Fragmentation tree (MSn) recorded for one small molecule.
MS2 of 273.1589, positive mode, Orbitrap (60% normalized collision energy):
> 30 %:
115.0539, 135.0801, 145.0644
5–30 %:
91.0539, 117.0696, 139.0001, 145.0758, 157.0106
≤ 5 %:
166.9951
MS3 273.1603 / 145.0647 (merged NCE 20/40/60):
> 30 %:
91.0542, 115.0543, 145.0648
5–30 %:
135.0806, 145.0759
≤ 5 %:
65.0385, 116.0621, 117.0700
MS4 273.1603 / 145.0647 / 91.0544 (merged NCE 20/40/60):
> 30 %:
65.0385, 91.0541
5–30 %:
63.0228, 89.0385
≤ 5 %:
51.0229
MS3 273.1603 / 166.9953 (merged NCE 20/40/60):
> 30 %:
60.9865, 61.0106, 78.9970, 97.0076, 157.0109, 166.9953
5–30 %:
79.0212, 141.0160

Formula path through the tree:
C16H21N2O2+, minus C6H12N2O gives C10H9O+, minus C3H2O gives C7H7+
Adduct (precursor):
[M+H]+
Give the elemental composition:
C16H20N2O2
Propose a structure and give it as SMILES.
O=C(NC1CCCCNC1=O)c1ccc2c(c1)CCC2
